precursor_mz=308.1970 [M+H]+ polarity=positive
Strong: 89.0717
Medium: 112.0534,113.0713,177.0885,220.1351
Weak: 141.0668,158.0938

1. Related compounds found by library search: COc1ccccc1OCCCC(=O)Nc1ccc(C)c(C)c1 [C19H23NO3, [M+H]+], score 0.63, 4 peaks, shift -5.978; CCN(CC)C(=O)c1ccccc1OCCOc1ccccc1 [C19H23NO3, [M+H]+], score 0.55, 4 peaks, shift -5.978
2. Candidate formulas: C16H25N3O3 (+0.4 ppm), C14H27F2N3S (+1.1 ppm), C14H30NO4P (-5.0 ppm), C15H30ClNO3 (-5.5 ppm), C12H21N9O (+9.2 ppm); 14 CHNOPSFCl formulas within 10 ppm
3. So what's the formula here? C16H25N3O3
4. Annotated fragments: 220.1351 C13H18NO2+; 113.0713 C5H9N2O+; 89.0717 C3H9N2O+
5. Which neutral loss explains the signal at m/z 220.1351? C3H8N2O
6. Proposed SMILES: c1ccc(OCCNC(=O)N(C)CC(N)=O)c(C(C)(C)C)c1
7. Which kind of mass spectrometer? Bruker timsTOF Pro 2
8. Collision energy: 40 eV
9. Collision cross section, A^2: 177.4
